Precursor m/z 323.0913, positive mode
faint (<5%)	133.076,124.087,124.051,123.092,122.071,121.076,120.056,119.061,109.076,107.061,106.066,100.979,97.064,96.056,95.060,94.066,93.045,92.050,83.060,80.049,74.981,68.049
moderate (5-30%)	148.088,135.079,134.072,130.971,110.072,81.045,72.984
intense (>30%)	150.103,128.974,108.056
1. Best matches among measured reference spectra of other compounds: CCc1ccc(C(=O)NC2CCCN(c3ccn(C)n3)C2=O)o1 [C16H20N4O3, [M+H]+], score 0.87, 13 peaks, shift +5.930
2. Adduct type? [M+H]+
3. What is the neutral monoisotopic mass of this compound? 322.0833
4. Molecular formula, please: C14H15ClN4O3
5. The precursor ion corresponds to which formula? C14H16ClN4O3+
6. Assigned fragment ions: 150.103 C8H12N3+, 148.088 C8H10N3+, 128.974 C5H2ClO2+, 108.056 C5H6N3+, 72.984 C3H2Cl+
7. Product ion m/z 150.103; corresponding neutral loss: C6H4ClNO3
8. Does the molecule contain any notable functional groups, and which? amide; lactam; furan; pyrazole; aryl chloride
9. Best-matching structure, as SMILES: c1(N2CCCC(NC(=O)c3ccc(Cl)o3)C2=O)ccn(C)n1
10. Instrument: Bruker timsTOF Pro 2
11. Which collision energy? 60 eV
12. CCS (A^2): 174.0
